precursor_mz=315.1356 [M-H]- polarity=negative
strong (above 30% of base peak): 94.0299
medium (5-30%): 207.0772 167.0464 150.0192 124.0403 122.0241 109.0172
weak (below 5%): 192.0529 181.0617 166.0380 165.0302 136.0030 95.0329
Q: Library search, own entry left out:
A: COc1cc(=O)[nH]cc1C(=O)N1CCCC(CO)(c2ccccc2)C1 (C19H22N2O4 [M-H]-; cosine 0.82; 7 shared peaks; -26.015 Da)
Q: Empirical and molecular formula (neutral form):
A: C17H20N2O4
Q: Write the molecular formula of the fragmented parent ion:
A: C17H19N2O4-
Q: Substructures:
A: amide, phenol, methoxy, benzene ring, pyridine
Q: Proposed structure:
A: O=C(c1c[nH]c(=O)cc1OC)N(C)C(C)Cc1ccc(O)cc1
Q: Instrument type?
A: Bruker timsTOF Pro 2
Q: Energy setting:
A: 40 eV
Q: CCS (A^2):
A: 171.4
